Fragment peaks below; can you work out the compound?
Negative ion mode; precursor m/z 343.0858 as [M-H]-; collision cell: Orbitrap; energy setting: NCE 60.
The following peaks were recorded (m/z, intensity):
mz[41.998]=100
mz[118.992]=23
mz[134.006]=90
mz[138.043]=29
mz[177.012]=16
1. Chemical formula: C16H16N4O3S
2. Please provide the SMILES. CN1C(=O)NC2(CCN(C(=O)c3ccc4ncsc4c3)CC2)C1=O
